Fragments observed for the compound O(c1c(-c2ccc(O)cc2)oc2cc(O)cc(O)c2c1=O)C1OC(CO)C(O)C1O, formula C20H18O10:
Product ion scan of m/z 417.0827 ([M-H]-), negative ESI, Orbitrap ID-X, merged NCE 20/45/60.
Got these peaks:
m/z 227.0347, 54; 229.0502, 8; 255.0295, 84; 256.0369, 8; 257.0449, 4; 284.0316, 100; 285.0394, 85; 417.0819, 48
